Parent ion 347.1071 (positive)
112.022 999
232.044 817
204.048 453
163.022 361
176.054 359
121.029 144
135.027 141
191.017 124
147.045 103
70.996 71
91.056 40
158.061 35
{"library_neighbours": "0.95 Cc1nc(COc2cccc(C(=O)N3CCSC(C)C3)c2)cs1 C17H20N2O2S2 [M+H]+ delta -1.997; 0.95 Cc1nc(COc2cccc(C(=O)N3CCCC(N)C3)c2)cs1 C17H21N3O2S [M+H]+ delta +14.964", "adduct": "[M+H]+", "formula": "C17H18N2O4S", "precursor_ion": "C17H19N2O4S+", "groups": "carboxylic acid; amide; benzene ring; pyrrolidine; thiazole", "smiles": "Cc1nc(COc2cccc(C(=O)N3CCCC3C(=O)O)c2)cs1", "instrument": "Bruker timsTOF Pro 2", "collision_energy": "40 eV", "ccs": "174.4"}
